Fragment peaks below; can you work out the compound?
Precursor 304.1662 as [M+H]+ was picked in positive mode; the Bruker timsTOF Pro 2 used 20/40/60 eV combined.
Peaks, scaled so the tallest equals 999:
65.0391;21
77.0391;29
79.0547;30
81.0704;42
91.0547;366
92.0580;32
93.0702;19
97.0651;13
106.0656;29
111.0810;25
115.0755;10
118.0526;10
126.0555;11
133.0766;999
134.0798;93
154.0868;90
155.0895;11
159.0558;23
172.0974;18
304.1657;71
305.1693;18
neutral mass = 303.1583
precursor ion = C16H22N3O3+
fragments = 133.0766 C8H9N2+, 91.0547 C7H7+, 81.0704 C6H9+
formula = C16H21N3O3
rdbe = 8
groups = alcohol, aniline nitrogen, benzene ring
smiles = Cc1ccc(-c2noc(NCC3(CCO)CCOC3)n2)cc1
